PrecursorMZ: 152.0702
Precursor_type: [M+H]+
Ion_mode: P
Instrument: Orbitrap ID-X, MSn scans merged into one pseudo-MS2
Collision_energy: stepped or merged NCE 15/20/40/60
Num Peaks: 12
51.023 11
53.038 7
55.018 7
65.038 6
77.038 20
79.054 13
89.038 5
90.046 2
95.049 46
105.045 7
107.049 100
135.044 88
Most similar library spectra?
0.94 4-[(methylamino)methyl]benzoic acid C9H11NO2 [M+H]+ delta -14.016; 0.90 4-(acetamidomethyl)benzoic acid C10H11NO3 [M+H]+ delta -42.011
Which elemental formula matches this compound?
C8H9NO2
Determine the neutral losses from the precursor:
H3N (ammonia) to 135.044
Elucidated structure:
NCc1ccc(C(=O)O)cc1
Which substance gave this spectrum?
4-(Aminomethyl)benzoic acid
